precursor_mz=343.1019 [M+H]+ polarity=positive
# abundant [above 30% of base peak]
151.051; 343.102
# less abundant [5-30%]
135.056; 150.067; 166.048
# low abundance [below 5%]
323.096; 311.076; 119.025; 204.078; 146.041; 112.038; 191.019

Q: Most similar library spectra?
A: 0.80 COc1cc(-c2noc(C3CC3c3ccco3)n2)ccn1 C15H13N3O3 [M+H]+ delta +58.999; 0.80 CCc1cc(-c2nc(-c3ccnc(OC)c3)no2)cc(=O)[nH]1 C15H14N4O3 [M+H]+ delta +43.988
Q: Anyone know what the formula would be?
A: C14H13F3N4O3
Q: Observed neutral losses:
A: FH (hydrogen fluoride) to 323.096; CH4O (methanol) to 311.076
Q: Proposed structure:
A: COc1cc(-c2noc(C3CC(=O)N(CC(F)(F)F)C3)n2)ccn1
Q: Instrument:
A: Bruker timsTOF Pro 2
Q: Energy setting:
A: 40 eV
Q: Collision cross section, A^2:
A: 172.8
